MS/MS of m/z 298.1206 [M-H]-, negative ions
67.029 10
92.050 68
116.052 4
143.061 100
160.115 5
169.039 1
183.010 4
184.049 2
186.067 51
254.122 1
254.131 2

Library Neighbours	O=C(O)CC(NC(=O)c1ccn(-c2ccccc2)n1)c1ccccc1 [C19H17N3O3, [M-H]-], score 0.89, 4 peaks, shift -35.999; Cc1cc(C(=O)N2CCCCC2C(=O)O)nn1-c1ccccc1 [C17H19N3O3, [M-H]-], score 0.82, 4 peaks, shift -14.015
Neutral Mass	299.1270
Formula	C16H17N3O3
Fragments	143.061 C9H7N2-, 92.050 C6H6N-, 67.029 C3H3N2-
Smiles	C1CN(C(=O)c2cncn2-c2ccccc2)CC1(C)C(=O)O
Name	3-methyl-1-(1-phenyl-1H-imidazole-5-carbonyl)pyrrolidine-3-carboxylic acid
Instrument	Bruker timsTOF Pro 2
Collision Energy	40 eV
Ccs	179.8
